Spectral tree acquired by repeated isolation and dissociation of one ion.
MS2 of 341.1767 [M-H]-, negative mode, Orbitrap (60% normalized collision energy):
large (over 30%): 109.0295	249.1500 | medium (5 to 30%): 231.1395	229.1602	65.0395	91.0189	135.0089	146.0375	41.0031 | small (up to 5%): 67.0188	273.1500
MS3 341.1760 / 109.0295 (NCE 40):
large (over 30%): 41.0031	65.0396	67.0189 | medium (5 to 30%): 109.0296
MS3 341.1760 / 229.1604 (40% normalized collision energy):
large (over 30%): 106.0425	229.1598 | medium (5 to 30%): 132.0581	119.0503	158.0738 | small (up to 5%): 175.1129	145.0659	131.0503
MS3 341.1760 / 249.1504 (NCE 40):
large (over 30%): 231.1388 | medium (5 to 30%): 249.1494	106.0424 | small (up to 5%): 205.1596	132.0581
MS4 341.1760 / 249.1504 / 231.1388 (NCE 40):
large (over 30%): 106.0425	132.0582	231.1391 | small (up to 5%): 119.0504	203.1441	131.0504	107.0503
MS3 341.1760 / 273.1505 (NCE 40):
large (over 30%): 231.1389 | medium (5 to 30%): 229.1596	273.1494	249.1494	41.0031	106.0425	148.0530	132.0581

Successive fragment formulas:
C21H25O4-, minus C15H20O2 gives C6H5O2-
C21H25O4-, minus C6H4O gives C15H21O3-, minus H2O gives C15H19O2-
Molecular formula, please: C21H26O4
Translate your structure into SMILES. O=C(CCCCCCCCc1ccc(O)cc1)c1c(O)cccc1O
Substance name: Malabaricone B
